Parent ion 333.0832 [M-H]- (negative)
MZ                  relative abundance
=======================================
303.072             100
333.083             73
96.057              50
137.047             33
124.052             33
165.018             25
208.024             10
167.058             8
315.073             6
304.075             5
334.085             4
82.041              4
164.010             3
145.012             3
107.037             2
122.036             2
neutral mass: 334.0900
formula: C15H15FN4O2S
precursor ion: C15H14FN4O2S-
neutral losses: H2O (water) to 315.073; CH2O (formaldehyde) to 303.072
groups: amide, alcohol, benzene ring, thiophene, aryl fluoride
smiles: Cc1nc(C(CO)NC(=O)c2sc3cccc(F)c3c2C)n[nH]1
name: 4-fluoro-N-[(1S)-2-hydroxy-1-(5-methyl-1H-1,2,4-triazol-3-yl)ethyl]-3-methyl-1-benzothiophene-2-carboxamide
instrument: Bruker timsTOF Pro 2
collision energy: 20/40/60 eV combined
ccs: 250.0
